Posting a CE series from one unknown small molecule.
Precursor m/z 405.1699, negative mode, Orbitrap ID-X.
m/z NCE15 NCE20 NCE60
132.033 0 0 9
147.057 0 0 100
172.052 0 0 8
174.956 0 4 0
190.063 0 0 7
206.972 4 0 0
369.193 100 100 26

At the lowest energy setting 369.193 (C20H25N4O3-) is the base peak; at the highest, 147.057 (C8H7N2O-) is.
- In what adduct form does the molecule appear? [M+Cl]-
- Give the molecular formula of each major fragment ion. 369.193 C20H25N4O3-, 147.057 C8H7N2O-
- Which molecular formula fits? C20H26N4O3
- Which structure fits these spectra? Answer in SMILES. Cn1c(=O)[nH]c2ccc(C(=O)NC3CCN(C(=O)C4CCCCC4)C3)cc21
